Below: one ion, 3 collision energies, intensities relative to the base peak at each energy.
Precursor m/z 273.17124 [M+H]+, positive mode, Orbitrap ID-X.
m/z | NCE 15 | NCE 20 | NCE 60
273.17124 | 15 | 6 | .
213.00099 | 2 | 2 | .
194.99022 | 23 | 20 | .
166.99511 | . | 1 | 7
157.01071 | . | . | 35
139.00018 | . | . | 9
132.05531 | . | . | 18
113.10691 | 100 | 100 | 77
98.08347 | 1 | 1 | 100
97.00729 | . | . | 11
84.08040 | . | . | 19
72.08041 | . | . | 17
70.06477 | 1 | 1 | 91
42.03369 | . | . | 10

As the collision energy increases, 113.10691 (C6H13N2+) gives way to 98.08347 (C5H10N2+) as the dominant ion.
{"fragments": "132.05531 C7H6N3+; 113.10691 C6H13N2+; 98.08347 C5H10N2+; 84.08040 C5H10N+; 72.08041 C4H10N+; 70.06477 C4H8N+", "formula": "C15H20N4O", "smiles": "CC1CN(Cc2nc(Cc3ccccc3)no2)CCN1"}
